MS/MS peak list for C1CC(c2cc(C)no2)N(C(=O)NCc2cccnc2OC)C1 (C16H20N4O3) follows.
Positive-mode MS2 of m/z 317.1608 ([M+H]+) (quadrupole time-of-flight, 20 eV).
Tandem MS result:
122.0606/100 (C7H8NO+) | 317.1611/17 (C16H21N4O3+) | 179.0822/12 (C9H11N2O2+) |
92.0497/12 (C6H6N+) | 300.1341/5 (C16H18N3O3+) | 110.0604/4 (C6H8NO+)
